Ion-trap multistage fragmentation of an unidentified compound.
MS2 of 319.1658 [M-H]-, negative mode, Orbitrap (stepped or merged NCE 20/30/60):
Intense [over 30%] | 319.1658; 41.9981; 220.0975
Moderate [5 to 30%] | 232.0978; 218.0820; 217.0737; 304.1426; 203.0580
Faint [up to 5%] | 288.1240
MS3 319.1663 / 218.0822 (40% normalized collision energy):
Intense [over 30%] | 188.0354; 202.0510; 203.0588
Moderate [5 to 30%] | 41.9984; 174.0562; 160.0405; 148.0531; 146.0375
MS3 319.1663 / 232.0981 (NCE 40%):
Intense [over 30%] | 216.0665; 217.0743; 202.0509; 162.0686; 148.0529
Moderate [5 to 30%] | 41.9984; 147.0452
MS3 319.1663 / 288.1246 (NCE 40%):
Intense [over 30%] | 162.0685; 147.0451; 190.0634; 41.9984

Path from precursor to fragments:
C17H23N2O4-, minus C5H11NO gives C12H12NO3-
C17H23N2O4-, minus C4H9NO gives C13H14NO3-
C17H23N2O4-, minus CH5N gives C16H18NO4-
formula: C17H24N2O4
smiles: C=CCc1cc(C(=O)NCCCC(=O)NC)cc(OC)c1OC
